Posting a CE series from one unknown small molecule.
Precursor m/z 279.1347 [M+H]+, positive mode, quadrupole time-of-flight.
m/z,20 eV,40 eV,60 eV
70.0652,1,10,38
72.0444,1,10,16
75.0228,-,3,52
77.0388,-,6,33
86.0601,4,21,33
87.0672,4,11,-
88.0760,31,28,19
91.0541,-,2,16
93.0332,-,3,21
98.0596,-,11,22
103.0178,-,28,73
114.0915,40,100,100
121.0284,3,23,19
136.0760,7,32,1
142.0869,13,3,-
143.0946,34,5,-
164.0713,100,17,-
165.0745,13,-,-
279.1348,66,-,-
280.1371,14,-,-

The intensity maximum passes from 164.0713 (C9H10NO2+) at low energy to 114.0915 (C6H12NO+) at high energy.
Q: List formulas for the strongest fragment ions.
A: 164.0713 C9H10NO2+; 143.0946 C7H13NO2+; 142.0869 C7H12NO2+; 136.0760 C8H10NO+; 121.0284 C7H5O2+; 114.0915 C6H12NO+; 103.0178 C7H3O+; 98.0596 C5H8NO+
Q: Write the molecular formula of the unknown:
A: C14H18N2O4
Q: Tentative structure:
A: N1(C(=O)C(C)Oc2ccc(C(N)=O)cc2)CCOCC1
